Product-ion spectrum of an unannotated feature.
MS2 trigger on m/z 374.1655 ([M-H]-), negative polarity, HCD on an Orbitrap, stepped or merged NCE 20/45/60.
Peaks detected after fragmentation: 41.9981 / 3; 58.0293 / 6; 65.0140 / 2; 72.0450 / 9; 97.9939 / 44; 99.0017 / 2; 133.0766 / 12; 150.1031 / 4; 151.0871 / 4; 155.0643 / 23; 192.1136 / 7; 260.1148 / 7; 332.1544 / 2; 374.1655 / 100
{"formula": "C18H25N5O2S", "smiles": "CC(=O)NCC1CCn2ncc(C(=O)Nc3ncc(C(C)(C)C)s3)c2C1"}
